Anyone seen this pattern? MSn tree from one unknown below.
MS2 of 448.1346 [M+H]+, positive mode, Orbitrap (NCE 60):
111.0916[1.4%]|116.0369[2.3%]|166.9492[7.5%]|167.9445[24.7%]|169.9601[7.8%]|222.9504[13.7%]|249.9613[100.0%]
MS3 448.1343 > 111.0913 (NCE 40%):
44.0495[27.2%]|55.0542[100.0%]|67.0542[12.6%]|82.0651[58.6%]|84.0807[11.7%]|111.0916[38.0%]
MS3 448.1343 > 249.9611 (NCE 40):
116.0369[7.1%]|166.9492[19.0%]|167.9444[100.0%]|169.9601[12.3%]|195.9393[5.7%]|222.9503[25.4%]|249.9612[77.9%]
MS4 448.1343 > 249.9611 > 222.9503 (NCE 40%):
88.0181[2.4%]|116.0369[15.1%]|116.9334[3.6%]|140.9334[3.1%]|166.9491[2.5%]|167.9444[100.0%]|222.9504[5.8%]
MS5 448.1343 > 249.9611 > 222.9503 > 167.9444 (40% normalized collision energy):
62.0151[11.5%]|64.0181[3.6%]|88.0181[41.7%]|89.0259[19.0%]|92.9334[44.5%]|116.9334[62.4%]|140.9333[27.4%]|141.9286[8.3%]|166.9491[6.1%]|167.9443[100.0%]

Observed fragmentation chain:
C20H27BrN5O2+ -(C14H16BrN3O2)-> C6H11N2+
C20H27BrN5O2+ -(C11H22N2O)-> C9H5BrN3O+ -(CHN)-> C8H4BrN2O+ -(C2HNO)-> C6H3BrN+
Q: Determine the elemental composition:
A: C20H26BrN5O2
Q: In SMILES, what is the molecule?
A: CCCC(C)NC(=O)C1CCCN(C(=O)c2ccc(Br)cc2-n2cncn2)C1
